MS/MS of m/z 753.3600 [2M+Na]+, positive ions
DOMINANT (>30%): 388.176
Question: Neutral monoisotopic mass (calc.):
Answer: 365.1852
Question: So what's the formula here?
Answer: C20H23N5O2
Question: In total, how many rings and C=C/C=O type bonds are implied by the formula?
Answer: 12
Question: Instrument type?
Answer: Bruker timsTOF Pro 2
Question: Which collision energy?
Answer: stepped 20/40/60 eV
Question: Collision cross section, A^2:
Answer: 258.3
